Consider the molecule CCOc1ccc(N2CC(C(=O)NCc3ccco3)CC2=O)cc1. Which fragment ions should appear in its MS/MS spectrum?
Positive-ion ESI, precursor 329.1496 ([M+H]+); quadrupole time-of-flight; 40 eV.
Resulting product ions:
abundant:
150.092 81.034 122.060
low abundance:
94.042 204.102 163.063 176.071
CCS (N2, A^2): 184.7
